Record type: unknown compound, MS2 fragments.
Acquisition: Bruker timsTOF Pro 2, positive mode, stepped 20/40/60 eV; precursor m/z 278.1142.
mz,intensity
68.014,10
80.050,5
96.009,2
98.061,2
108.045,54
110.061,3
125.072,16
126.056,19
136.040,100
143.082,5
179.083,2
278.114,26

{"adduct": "[M+H]+", "formula": "C13H15N3O4", "name": "3-cyclopropyl-N-[2-(2,5-dioxopyrrolidin-1-yl)ethyl]-1,2-oxazole-4-carboxamide", "smiles": "C1CC(=O)N(CCNC(=O)c2conc2C2CC2)C1=O"}
